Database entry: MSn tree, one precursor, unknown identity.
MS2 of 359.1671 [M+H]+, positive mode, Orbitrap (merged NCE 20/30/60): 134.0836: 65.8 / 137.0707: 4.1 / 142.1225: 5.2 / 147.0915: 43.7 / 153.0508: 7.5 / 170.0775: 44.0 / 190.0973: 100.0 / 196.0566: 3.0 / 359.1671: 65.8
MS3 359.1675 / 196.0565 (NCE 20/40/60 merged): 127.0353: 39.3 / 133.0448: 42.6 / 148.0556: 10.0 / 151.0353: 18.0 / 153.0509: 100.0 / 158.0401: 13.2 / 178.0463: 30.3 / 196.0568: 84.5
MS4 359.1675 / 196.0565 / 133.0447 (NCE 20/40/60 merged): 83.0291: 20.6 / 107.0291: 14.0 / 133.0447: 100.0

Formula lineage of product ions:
C19H21F2N4O+, minus C9H13N3 gives C10H8F2NO+, minus CH2FNO gives C9H6F+
Formula: C19H20F2N4O
Smiles: c12c(F)ccc(F)c1CCN(C(=O)NCCc1cnc(C3CC3)nc1)C2
